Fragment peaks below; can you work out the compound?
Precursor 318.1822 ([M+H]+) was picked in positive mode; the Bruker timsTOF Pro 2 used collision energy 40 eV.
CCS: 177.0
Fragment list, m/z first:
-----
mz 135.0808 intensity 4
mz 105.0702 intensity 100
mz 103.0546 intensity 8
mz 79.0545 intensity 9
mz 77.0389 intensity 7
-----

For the [M+H]+ case the neutral comes to 318.1822 - 1.0073 = 317.1749 Da.
Mass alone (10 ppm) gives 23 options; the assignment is C17H23N3O3, error +3.1 ppm, RDBE 8.
Fragment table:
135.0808 C9H11O+, loss of C8H13N3O2
105.0702 C8H9+, loss of C9H15N3O3
103.0546 C8H7+, loss of C9H17N3O3
79.0545 C6H7+, loss of C11H17N3O3
77.0389 C6H5+, loss of C11H19N3O3; phenyl
Cleavage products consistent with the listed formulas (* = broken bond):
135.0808 *Cc1cccc(COC)c1
105.0702 *Cc1cccc(C*)c1
103.0546 *Cc1cccc(C*)c1
79.0545 *c1cccc(*)c1
These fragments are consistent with (3S,4S)-N-{[3-(methoxymethyl)phenyl]methyl}-4-[(1-methyl-1H-pyrazol-4-yl)oxy]oxolan-3-amine, C17H23N3O3 (COCc1cccc(CNC2COCC2Oc2cnn(C)c2)c1).
A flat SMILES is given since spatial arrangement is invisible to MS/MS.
